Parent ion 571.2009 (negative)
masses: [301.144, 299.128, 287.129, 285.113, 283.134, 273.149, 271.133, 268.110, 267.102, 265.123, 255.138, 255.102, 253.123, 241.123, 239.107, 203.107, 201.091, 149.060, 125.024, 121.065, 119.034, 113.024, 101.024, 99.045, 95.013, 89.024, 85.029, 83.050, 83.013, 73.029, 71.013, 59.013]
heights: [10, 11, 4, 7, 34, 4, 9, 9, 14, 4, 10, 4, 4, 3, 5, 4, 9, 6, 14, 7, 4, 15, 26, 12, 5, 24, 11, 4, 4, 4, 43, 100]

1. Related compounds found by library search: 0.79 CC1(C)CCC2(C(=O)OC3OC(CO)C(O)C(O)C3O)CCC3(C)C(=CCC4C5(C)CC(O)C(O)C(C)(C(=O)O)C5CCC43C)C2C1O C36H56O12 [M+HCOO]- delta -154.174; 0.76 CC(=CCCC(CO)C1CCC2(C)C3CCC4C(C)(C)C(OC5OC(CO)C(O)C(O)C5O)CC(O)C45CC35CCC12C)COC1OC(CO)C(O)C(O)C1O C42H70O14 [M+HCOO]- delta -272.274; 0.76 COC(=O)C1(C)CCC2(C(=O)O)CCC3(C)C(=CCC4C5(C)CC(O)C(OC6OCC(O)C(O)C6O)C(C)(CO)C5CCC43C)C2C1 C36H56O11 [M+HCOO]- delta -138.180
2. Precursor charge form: [M-H]-
3. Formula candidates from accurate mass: C27H37FO10S (-1.7 ppm), C24H39Cl2F5O5 (-2.3 ppm), C21H36N2O16 (+3.0 ppm), C26H36O14 (-4.1 ppm); 317 CHNOPSFCl formulas within 5 ppm
4. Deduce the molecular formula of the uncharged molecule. C26H36O14
5. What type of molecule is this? Prenol lipids
6. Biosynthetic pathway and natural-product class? Terpenoids / Triterpenoids / Quassinoids
7. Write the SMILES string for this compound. C=C1C(O)C2(O)OCC34C(CC5C(C)=CC(OC6OC(CO)C(O)C(O)C6O)C(O)C5(C)C23)OC(=O)C(O)C14O
8. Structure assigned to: Eurycomanol 2-O-
9. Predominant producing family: Simaroubaceae
10. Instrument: Orbitrap ID-X
11. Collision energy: NCE 60%
